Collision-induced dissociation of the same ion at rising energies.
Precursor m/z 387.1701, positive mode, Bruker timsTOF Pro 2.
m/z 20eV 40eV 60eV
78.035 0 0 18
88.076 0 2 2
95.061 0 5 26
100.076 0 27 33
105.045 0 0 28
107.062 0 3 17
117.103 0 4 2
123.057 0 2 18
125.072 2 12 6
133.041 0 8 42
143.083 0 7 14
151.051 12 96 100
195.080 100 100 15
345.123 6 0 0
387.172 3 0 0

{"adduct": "[M+H]+", "formula": "C16H26N4O5S", "smiles": "C(C)(C)Oc1ncc(C)cc1NC(=O)N1CCOCC1CNS(C)(=O)=O"}
